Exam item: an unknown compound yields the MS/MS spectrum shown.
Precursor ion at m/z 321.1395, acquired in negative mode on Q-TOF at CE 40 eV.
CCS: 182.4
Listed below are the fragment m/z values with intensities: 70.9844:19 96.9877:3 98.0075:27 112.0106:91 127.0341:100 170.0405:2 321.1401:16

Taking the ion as [M-H]-, the neutral mass is 321.1395 + 1.0073 = 322.1468 Da.
Formula: C15H22N4O2S, +1.3 ppm, RDBE 7 (one of 39 candidates at 10 ppm).
Breaking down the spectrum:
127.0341 C5H7N2S-, loss of C10H14N2O2
112.0106 C4H4N2S-, loss of C11H17N2O2
98.0075 C4H4NS-, loss of C11H17N3O2
Note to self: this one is C1CN(C(=O)C2CC2)CCC1NC(=O)c1c(C)nsc1NC, C15H22N4O2S.
